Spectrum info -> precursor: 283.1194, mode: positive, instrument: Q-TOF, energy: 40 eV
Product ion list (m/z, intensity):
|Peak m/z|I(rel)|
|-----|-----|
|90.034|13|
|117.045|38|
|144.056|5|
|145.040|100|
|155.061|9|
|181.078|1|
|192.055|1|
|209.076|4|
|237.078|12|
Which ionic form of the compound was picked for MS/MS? [M+H]+. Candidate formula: C15H14N4O2. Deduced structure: CCOc1ncccc1NC(=O)c1cccc2cn[nH]c12. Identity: N-(2-ethoxypyridin-3-yl)-1H-indazole-7-carboxamide.
